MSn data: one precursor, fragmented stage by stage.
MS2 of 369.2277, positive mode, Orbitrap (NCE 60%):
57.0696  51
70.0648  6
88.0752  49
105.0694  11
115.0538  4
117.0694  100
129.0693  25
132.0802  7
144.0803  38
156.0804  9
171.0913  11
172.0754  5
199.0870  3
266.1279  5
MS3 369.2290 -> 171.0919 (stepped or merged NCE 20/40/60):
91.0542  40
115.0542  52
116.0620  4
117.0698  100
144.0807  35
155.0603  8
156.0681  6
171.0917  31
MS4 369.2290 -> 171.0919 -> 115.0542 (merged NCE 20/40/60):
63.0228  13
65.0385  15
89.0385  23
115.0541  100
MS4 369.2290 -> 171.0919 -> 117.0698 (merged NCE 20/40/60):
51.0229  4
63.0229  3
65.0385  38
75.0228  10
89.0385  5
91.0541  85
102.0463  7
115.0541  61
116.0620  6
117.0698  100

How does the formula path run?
C21H29N4O2+ -(C10H18N2O2)-> C11H11N2+ -(C2H4N2)-> C9H7+
C21H29N4O2+ -(C10H18N2O2)-> C11H11N2+ -(C2H2N2)-> C9H9+
Question: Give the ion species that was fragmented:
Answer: [M+H]+
Question: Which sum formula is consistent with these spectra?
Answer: C21H28N4O2
Question: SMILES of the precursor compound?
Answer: C(C)(C)(C)c1nc(C#N)c(NCC(c2ccc(C)cc2)N2CCOCC2)o1
Question: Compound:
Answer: 2-tert-butyl-5-{[2-(4-methylphenyl)-2-(morpholin-4-yl)ethyl]amino}-1,3-oxazole-4-carbonitrile
